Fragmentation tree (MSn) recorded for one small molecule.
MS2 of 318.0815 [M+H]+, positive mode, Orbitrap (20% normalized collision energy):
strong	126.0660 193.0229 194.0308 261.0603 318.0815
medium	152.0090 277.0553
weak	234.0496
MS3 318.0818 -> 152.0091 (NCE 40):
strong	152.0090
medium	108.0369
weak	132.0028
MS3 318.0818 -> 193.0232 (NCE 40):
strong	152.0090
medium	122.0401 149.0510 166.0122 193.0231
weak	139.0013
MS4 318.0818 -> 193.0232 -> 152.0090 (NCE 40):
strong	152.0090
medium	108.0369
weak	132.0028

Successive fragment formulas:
C14H13FN5OS+ -(C5H7N3O)-> C9H6FN2S+ -(CHN2)-> C8H5FS+
1. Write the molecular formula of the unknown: C14H12FN5OS
2. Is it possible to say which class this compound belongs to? Thiazoles
3. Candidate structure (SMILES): CC(=NNc1nc(-c2ccc(F)cc2)cs1)c1nonc1C
4. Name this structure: N-[4-(4-Fluoro-phenyl)-3H-thiazol-2-ylidene]-N'-[1-(4-methyl-furazan-3-yl)-ethylidene]-hydrazine
